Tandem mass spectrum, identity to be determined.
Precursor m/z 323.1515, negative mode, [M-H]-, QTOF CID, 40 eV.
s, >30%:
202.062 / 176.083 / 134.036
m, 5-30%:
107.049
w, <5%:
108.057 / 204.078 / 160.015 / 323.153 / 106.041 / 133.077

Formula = C18H20N4O2
Smiles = Cc1ccccc1C(N)C(=O)Nc1ccc(NC(=O)C2CC2)nc1
